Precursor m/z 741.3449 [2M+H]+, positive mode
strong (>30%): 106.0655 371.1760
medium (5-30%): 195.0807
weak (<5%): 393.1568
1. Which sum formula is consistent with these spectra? C24H22N2O2
2. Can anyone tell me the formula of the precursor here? C48H45N4O4+
3. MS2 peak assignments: 371.1760 C24H23N2O2+; 195.0807 C14H11O+; 106.0655 C7H8N+
4. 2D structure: O=C1Nc2ccccc2CN(C(=O)C2CC2c2ccc3ccccc3c2)C1C
5. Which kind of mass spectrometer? Bruker timsTOF Pro 2
6. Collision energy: stepped 20/40/60 eV
7. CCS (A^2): 263.0
